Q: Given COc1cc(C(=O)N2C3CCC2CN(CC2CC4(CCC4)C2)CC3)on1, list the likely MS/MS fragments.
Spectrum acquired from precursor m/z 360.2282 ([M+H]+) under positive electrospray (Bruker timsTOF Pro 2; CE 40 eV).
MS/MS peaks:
67.0549   29 C5H7+ | 79.0547   14 C6H7+ | 81.0705   47 C6H9+ | 82.0657   16 C5H8N+ | 100.0399   8 C4H6NO2+ | 108.0813   9 C7H10N+ | 109.1015   8 C8H13+ | 110.0969   31 C7H12N+ | 126.0190   29 C5H4NO3+ | 143.0456   24 C5H7N2O3+ | 153.1025   22 C8H13N2O+ | 155.0458   7 C6H7N2O3+ | 198.0878   7 | 207.0773   10 C10H11N2O3+ | 223.1079   34 C11H15N2O3+ | 224.1066   9 | 235.1088   8 C12H15N2O3+ | 236.1393   7 C12H18N3O2+ | 252.1348   100 C12H18N3O3+ | 360.2289   40 C20H30N3O3+.
